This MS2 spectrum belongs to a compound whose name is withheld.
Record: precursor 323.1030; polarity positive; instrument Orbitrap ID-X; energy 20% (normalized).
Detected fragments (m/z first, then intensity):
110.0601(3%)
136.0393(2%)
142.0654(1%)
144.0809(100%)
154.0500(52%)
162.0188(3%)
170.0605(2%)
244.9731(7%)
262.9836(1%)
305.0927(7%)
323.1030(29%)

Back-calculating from [M+H]+, 323.1030 - 1.0073 yields a neutral mass of 322.0957 Da.
The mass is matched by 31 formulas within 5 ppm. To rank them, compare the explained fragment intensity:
C18H14N2O4 +1.1 ppm, 95%
C9H16FN6O4P +0.8 ppm, 94%
C13H17F3N2O2S -1.7 ppm, 94%
The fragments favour C18H14N2O4 (+1.1 ppm; RDBE 13).
Sub-formulas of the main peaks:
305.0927 C18H13N2O3+, loss of water (H2O)
154.0500 C7H8NO3+, loss of C11H7NO
144.0809 C10H10N+, loss of C8H5NO4
Substructure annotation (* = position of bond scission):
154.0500 *Nc1cc(O)cc(C(=O)O)c1
144.0809 *Nc1ccc2ccccc2c1
Our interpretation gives FzM1.8 (C18H14N2O4): c1ccc2cc(NC(=O)Nc3cc(O)cc(C(=O)O)c3)ccc2c1
